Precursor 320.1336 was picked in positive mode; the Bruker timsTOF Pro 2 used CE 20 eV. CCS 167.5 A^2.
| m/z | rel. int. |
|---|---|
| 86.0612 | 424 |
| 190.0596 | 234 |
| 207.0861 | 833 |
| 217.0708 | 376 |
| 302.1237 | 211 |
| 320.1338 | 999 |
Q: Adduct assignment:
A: [M+H]+
Q: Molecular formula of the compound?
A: C12H16F3N5O2
Q: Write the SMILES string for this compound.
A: O=C(NCCNc1nccc(C(F)(F)F)n1)C1CC(O)CN1
